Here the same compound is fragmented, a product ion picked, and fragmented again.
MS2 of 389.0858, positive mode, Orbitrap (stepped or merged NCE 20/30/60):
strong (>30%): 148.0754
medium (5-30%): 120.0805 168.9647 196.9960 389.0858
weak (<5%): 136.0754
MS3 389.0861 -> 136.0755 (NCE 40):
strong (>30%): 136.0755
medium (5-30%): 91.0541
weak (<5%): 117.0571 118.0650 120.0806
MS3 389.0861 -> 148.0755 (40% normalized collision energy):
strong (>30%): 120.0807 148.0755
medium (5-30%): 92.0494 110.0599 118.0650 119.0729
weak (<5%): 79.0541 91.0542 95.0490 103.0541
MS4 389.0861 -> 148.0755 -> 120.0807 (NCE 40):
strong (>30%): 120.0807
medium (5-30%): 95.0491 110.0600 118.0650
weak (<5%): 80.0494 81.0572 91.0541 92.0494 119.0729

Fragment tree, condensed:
C19H22BrN2O2+ -(C11H12BrNO)-> C8H10NO+
C19H22BrN2O2+ -(C10H12BrNO)-> C9H10NO+ -(CO)-> C8H10N+
Anyone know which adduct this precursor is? [M+H]+. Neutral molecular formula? C19H21BrN2O2. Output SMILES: CC(C)(C(=O)NCc1cc2c([nH]c1=O)CCC2)c1ccccc1Br.
